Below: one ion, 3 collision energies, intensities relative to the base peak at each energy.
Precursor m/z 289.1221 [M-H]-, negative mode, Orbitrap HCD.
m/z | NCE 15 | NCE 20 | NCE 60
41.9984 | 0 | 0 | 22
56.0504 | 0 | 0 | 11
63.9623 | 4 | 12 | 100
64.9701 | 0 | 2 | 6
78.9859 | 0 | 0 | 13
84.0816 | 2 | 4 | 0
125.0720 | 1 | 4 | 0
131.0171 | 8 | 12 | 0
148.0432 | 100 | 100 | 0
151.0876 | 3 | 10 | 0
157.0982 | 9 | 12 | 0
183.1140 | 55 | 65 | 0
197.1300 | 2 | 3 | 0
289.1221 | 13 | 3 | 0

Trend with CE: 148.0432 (C5H10NO2S-) dominant early, 63.9623 (O2S-) dominant late.
1. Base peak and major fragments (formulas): 183.1140 C9H15N2O2-, 157.0982 C7H13N2O2-, 148.0432 C5H10NO2S-, 131.0171 C5H7O2S-, 78.9859 CH3O2S-, 63.9623 O2S-, 56.0504 C3H6N-, 41.9984 CNO-
2. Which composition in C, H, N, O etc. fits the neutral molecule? C12H22N2O4S
3. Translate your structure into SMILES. COC1(CNC(=O)N2CCS(=O)(=O)CC2C)CCC1
